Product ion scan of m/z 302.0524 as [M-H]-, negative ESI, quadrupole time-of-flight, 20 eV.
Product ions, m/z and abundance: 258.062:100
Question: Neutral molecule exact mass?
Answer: 303.0599
Question: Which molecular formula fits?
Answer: C12H17NO4S2
Question: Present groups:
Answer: carboxylic acid; sulfonamide; piperidine; thiophene
Question: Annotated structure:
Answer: Cc1cc(S(=O)(=O)N2CCC(C)CC2)sc1C(=O)O
